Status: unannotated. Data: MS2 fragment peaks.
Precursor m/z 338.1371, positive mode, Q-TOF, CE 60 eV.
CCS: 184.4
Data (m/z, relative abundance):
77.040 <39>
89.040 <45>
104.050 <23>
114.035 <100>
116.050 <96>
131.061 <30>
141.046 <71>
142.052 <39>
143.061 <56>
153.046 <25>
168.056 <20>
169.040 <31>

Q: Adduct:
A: [M+H]+
Q: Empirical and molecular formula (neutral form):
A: C16H15N7O2
Q: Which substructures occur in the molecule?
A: benzene ring, pyrimidine
Q: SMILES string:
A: CC(C)c1nc(Cn2cnc3c(nnn3-c3ccccc3)c2=O)no1
Q: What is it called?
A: 3-phenyl-6-{[5-(propan-2-yl)-1,2,4-oxadiazol-3-yl]methyl}-3H,6H,7H-[1,2,3]triazolo[4,5-d]pyrimidin-7-one
